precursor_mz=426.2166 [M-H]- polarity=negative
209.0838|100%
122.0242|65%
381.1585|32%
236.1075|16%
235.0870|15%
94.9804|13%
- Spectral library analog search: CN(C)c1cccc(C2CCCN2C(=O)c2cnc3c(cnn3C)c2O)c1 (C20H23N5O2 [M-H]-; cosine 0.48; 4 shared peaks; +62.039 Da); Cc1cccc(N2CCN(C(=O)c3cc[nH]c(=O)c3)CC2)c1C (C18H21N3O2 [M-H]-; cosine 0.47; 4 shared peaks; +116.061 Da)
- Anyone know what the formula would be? C27H29N3O2
- Determine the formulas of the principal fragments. 381.1585 C25H21N2O2-; 236.1075 C16H14NO-; 235.0870 C15H11N2O-; 209.0838 C14H11NO-
- What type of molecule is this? Anilides
- Proposed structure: Cc1ccccc1C(=O)Nc1ccc(C(=O)N2CCCC(N(C)C)c3ccccc32)cc1
- What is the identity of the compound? Mozavaptan
- MS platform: Orbitrap ID-X
- Collision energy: NCE 60%
